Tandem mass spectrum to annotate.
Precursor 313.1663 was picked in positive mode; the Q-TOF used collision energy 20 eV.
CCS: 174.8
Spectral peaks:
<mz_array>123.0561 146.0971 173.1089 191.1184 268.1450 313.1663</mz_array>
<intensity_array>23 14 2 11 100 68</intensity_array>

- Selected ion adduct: [M+H]+
- Mass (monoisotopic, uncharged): 312.1586
- Formula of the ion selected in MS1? C17H21N4O2+
- Fragment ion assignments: 268.1450 C16H18N3O+; 191.1184 C11H15N2O+; 146.0971 C10H12N+; 123.0561 C6H7N2O+
- formula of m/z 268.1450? C16H18N3O+
- Losses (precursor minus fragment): CH3NO (formamide (or NH3 + CO)) to 268.1450
- Formula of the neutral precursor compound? C17H20N4O2
- Rings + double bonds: 10
- Functional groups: amide; benzene ring; pyrrolidine; pyrazole
- Proposed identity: 1-(3-ethyl-1H-pyrazole-5-carbonyl)-3-phenylpyrrolidine-3-carboxamide
- Which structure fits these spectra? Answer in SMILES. CCc1cc(C(=O)N2CCC(C(N)=O)(c3ccccc3)C2)[nH]n1
